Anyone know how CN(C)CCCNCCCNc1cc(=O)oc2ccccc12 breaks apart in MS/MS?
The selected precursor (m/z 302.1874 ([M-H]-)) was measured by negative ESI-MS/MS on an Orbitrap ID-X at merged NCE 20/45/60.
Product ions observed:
strong (>30%): 302.1874 [C17H24N3O2-]
medium (5-30%): 117.0343 [C8H5O-] 118.0295 154.1343 160.0397 [C9H6NO2-]
weak (<5%): 52.0188 [C3H2N-] 93.0342 119.0498 [C8H7O-] 134.0607 [C8H8NO-] 160.0760 [C10H10NO-] 172.0759 [C11H10NO-] 173.0477 [C10H7NO2-]
